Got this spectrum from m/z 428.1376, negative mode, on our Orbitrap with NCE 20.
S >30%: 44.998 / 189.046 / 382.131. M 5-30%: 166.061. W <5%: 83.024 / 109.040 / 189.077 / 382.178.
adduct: [M+HCOO]-
neutral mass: 383.1394
fragments: 382.131 C19H17FN5O3-
formula: C19H18FN5O3
smiles: Cc1cc(=O)n(CC(=O)NCCn2nc(-c3ccc(F)cc3)ccc2=O)cn1
